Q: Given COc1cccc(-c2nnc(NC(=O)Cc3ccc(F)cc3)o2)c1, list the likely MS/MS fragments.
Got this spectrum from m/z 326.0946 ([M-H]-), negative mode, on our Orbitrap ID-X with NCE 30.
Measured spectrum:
147.0554:8 175.0502:26 177.0459:86 190.0611:100 326.0924:13
